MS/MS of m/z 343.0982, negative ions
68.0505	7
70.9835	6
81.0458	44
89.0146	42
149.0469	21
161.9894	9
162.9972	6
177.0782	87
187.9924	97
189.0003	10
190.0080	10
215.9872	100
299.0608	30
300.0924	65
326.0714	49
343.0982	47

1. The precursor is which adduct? [M-H]-
2. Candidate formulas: C15H16N6O2S (-0.2 ppm), C12H14F2N6O4 (+3.0 ppm), C12H17FN6O3S (-3.5 ppm), C10H16F4N6OS (+3.6 ppm), C9H18ClF5N4O2 (+4.7 ppm); 46 CHNOPSFCl formulas within 5 ppm
3. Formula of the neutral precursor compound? C15H16N6O2S
4. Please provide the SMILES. O=C(Nc1nc(-c2c[nH]c(C(N)=O)c2)cs1)c1cc(C)nn1CC
5. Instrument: Orbitrap ID-X, MSn scans merged into one pseudo-MS2
6. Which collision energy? NCE 20/30/40/60 merged
